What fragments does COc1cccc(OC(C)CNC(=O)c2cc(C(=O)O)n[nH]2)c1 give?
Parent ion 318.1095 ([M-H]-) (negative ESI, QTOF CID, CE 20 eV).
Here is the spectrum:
m/z (Th)	Rel. Int.	label
123.044	31	C7H7O2-
123.054	5
123.062	9
150.067	100	C7H8N3O-
207.103	10
274.116	4	C14H16N3O3-
318.112	23
CCS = 175.5
